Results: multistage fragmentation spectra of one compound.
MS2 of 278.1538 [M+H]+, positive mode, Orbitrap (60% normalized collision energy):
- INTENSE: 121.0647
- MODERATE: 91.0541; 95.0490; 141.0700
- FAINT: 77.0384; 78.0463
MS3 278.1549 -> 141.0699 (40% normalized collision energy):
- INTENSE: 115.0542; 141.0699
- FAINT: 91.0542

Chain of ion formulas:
C19H20NO+ -(C8H11NO)-> C11H9+
Formula: C19H19NO
Class: Benzenoids / Naphthalenes
Smiles: COc1ccc(CNCc2cccc3ccccc23)cc1
